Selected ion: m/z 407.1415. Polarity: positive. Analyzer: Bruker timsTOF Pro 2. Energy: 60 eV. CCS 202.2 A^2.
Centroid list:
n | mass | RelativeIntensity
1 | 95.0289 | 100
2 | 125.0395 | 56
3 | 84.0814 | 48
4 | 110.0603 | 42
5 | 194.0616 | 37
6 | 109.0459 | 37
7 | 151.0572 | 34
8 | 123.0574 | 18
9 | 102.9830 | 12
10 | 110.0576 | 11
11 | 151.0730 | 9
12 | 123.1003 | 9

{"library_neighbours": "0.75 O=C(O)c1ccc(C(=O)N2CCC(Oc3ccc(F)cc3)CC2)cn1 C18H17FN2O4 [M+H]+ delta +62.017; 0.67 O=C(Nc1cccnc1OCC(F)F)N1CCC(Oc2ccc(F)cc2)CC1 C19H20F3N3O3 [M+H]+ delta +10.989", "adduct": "[M+Na]+", "formula": "C18H25FN2O4S", "smiles": "CS(=O)(=O)CC1(CNC(=O)N2CCC(Oc3ccc(F)cc3)CC2)CC1"}
